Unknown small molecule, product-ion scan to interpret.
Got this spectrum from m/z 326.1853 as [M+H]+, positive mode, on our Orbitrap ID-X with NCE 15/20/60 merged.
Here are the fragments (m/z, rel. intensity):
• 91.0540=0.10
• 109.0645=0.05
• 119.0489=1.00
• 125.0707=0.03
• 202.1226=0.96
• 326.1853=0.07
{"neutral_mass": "325.1790", "formula": "C19H23N3O2", "rdbe": "10", "smiles": "Cc1cc(C)nc(OC2CCCN(C(=O)c3ccccc3C)C2)n1"}
